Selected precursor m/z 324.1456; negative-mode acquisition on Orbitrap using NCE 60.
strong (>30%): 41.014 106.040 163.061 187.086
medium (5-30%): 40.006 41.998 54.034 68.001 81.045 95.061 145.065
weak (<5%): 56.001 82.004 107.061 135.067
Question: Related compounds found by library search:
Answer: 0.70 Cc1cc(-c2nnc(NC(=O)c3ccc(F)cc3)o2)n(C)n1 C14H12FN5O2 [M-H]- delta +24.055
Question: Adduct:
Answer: [M-H]-
Question: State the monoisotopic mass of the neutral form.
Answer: 325.1539
Question: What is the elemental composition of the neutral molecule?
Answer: C17H19N5O2
Question: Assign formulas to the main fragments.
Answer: 163.061 C7H7N4O-, 95.061 C5H7N2-, 68.001 C2N2O-, 41.998 CNO-, 41.014 CHN2-
Question: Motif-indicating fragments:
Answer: 41.998 = cyanate
Question: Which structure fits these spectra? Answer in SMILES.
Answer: Cc1cc(-c2nnc(NC(=O)Cc3ccc(C)c(C)c3)o2)n(C)n1
